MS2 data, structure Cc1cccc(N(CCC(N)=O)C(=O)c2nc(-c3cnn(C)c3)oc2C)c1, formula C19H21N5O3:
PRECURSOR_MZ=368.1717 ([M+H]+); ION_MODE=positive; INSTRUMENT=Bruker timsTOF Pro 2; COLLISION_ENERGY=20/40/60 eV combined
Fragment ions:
mz,intensity,formula
190.062,100,C9H8N3O2+
120.057,72,C6H6N3+
279.125,55,C16H15N4O+
351.146,28,C19H19N4O3+
162.067,26,C8H8N3O+
148.051,24,C7H6N3O+
309.135,20,C17H17N4O2+
297.135,14,C16H17N4O2+
368.172,13,C19H22N5O3+
208.073,11,
93.046,6,
91.055,3,C7H7+
267.125,3,C15H15N4O+
109.040,2,
144.082,2,C10H10N+
CCS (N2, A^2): 191.0
